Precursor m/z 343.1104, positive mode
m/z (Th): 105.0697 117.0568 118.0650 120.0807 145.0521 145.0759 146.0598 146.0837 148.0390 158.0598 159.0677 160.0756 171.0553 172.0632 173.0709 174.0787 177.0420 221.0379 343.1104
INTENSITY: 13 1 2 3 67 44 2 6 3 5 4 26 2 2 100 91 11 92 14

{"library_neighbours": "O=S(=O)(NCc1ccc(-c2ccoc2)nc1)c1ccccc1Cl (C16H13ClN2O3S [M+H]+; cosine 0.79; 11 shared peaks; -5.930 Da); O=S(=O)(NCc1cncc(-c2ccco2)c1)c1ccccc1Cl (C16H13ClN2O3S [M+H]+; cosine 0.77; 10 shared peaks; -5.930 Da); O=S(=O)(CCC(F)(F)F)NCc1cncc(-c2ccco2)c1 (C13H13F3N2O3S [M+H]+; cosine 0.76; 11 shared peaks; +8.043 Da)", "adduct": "[M+H]+", "formula": "C18H18N2O3S", "fragments": "221.0379 C10H9N2O2S+, 174.0787 C10H10N2O+, 173.0709 C10H9N2O+, 145.0759 C9H9N2+, 145.0521 C9H7NO+", "smiles": "Cc1cccc(CS(=O)(=O)NCc2ccc(-c3ccco3)nc2)c1", "instrument": "Orbitrap ID-X", "collision_energy": "45% (normalized)"}
